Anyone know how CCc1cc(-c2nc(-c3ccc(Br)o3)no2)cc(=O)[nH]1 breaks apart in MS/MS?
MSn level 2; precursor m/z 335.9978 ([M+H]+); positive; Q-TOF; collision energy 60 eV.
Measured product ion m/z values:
# m/z (Th)|Relative (%)|ion
77.0387|15|
78.0461|10|
80.0491|7|C5H6N+
94.0653|6|C6H8N+
104.0499|26|C7H6N+
105.0574|48|C7H7N+
122.0606|30|C7H8NO+
123.0682|100|C7H9NO+
